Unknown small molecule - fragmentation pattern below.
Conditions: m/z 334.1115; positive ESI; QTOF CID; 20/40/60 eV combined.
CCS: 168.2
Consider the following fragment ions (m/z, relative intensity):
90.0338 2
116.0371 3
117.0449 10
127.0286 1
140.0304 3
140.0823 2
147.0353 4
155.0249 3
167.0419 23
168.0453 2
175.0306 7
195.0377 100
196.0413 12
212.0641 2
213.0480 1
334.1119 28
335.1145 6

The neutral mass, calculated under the [M+H]+ assumption, is 334.1115 - 1.0073 = 333.1042 Da.
68 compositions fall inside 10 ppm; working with C15H13F2N5O2 (+1.5 ppm; RDBE 11).
Fragment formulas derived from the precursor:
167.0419 C8H5F2N2+, loss of C7H9N3O2
147.0353 C8H4FN2+, loss of C7H10FN3O2
117.0449 C7H5N2+, loss of C8H9F2N3O2
Substructures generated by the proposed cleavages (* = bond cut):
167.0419 *c1cccc2[nH]c(C(F)F)nc12
117.0449 *c1nc2c(*)cccc2[nH]1
Formula C15H13F2N5O2 - structure [nH]1c(C(F)F)nc2c(-c3nc(C4CCC(=O)NC4)no3)cccc12.
